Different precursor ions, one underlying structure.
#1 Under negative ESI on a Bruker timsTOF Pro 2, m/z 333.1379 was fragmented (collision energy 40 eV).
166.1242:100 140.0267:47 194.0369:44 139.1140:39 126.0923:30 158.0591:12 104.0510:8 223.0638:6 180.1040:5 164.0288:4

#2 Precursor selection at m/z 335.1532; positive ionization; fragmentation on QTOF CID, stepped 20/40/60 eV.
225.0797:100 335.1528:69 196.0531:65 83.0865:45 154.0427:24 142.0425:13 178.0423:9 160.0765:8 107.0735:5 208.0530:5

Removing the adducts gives 334.1452 from 333.1379 as [M-H]-; 334.1459 from 335.1532 as [M+H]+.
Composition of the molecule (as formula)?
C18H23ClN2O2
Which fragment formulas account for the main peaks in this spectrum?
from the [M+H]+ precursor, 225.0797 C11H14ClN2O+; 196.0531 C10H11ClNO+; 154.0427 C8H9ClN+; 142.0425 C7H9ClN+; 83.0865 C6H11+
Elucidated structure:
Cc1ccc(Cl)c(NC(=O)C2CN(C(=O)C3CCCCC3)C2)c1
Which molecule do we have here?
N-(2-chloro-5-methylphenyl)-1-cyclohexanecarbonylazetidine-3-carboxamide
